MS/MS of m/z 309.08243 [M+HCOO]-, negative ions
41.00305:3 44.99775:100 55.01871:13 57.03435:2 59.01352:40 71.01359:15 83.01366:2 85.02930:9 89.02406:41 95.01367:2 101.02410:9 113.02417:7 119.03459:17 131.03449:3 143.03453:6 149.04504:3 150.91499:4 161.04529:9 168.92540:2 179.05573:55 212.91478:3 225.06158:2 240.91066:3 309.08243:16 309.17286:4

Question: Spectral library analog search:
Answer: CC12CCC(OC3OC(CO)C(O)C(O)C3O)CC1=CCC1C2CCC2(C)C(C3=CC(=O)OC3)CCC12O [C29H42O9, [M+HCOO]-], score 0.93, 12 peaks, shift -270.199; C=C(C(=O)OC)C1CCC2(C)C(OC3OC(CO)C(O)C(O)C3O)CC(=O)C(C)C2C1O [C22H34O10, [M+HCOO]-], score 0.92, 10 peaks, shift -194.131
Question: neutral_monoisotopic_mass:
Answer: 264.0845
Question: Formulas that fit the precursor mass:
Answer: C10H16O8 (-1.1 ppm), C8H16ClF3N2O2 (-3.8 ppm), C14H14ClFN2 (+4.8 ppm); 12 CHNOPSFCl formulas within 5 ppm
Question: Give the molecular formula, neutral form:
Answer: C10H16O8
Question: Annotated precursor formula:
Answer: C11H17O10-
Question: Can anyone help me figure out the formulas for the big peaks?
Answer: 179.05573 C6H11O6-, 89.02406 C3H5O3-, 44.99775 CHO2-
Question: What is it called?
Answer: Kinsenoside
Question: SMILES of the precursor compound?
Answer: O(C1COC(=O)C1)C1OC(CO)C(O)C(O)C1O
Question: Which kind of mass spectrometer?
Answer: Orbitrap ID-X, MSn scans merged into one pseudo-MS2
Question: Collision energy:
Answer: merged NCE 15/20/40/60
